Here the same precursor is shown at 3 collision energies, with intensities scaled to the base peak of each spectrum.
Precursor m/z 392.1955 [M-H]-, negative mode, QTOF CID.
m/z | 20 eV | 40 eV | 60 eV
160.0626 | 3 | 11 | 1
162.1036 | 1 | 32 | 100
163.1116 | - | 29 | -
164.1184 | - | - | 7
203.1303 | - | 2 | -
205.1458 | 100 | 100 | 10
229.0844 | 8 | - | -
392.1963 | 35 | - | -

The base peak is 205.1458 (C11H17N4-) when the collision energy is low and 162.1036 (C9H12N3-) when it is high.
{"formula": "C19H23N9O", "smiles": "CC1c2nnc(C3CCCC3)n2CCN1C(=O)Nc1cnn(-c2ncccn2)c1"}
